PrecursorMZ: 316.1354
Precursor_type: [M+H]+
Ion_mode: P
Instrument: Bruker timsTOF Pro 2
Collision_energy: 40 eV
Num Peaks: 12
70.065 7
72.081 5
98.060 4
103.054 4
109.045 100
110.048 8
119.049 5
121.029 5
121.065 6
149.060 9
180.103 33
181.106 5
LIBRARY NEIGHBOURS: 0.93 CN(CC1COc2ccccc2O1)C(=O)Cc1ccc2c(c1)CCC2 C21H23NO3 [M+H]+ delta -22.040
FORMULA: C18H18FNO3
FRAGMENTS: 149.060 C9H9O2+, 109.045 C7H6F+, 70.065 C4H8N+
GROUPS: amide, benzene ring, aryl fluoride
SMILES: c1cccc2c1OCC(CN(C)C(=O)Cc1cccc(F)c1)O2
